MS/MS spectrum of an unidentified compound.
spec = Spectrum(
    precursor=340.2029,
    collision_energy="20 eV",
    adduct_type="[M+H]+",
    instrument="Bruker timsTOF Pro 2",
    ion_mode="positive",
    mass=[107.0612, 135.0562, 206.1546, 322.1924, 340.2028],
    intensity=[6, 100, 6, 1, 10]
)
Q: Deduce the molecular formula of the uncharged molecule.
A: C20H25N3O2
Q: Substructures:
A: amide, benzene ring, morpholine, pyrimidine
Q: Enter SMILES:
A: Cc1ccc(C)c(C2CN(C(=O)CCc3ccncn3)C(C)CO2)c1
Q: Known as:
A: 1-[2-(2,5-dimethylphenyl)-5-methylmorpholin-4-yl]-3-(pyrimidin-4-yl)propan-1-one
